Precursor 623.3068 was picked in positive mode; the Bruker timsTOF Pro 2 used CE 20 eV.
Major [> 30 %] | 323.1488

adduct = [2M+Na]+
neutral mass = 300.1586
formula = C16H20N4O2
fragments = 323.1488 C16H20N4NaO2+
